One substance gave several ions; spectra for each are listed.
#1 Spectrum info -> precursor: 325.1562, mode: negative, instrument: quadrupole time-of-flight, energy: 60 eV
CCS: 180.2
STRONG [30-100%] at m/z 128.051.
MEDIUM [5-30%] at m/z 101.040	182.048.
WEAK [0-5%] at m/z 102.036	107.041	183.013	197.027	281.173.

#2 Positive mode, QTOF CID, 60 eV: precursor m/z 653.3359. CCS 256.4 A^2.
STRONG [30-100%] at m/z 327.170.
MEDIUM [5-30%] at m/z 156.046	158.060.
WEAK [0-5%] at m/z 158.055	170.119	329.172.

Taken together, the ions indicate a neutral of 326.1635 from 325.1562 as [M-H]-, 326.1643 from 653.3359 as [2M+H]+.
1. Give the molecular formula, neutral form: C19H22N2O3
2. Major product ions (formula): from the [2M+H]+ precursor, 327.170 C19H23N2O3+; 158.060 C10H8NO+; 156.046 C10H6NO+
3. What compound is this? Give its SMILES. CC(C)(C(=O)O)C1CCCN(C(=O)c2cccc3cnccc23)C1
